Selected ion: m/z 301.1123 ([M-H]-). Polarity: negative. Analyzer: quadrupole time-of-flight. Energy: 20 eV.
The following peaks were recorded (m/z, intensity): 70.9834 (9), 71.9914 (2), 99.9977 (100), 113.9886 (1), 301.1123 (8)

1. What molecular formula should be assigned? C15H18N4OS
2. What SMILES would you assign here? CC1(C)CCC(NC(=O)Nc2cnns2)c2ccccc21
